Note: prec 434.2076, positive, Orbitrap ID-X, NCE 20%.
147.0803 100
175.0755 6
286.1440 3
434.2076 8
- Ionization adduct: [M+H]+
- Computed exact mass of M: 433.2002
- Formula: C25H27N3O4
- Identify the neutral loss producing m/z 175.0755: C14H17N3O2
- Identified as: 3-[5-(3-METHOXYPHENYL)-1,2,4-OXADIAZOL-3-YL]-1-[1-(4-METHOXYPHENYL)CYCLOPROPANECARBONYL]PIPERIDINE
- Translate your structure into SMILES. COc1ccc(C2(C(=O)N3CCCC(c4noc(-c5cccc(OC)c5)n4)C3)CC2)cc1
